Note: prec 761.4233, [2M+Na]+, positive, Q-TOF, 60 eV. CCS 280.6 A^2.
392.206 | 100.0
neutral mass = 369.2165
formula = C20H27N5O2
fragments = 392.206 C20H27N5NaO2+
